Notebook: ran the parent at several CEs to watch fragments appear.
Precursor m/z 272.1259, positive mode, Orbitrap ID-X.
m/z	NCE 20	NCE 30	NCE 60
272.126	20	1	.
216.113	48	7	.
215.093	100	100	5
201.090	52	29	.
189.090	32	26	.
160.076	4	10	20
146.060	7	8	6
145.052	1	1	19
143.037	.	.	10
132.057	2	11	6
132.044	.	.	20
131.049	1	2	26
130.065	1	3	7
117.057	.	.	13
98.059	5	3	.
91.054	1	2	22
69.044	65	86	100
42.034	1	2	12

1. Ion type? [M+H]+
2. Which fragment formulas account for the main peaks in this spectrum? 189.090 C10H11N3O+; 91.054 C7H7+
3. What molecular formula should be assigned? C12H13N7O
4. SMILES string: COc1ccccc1-c1cn(Cc2nnnn2C)nn1
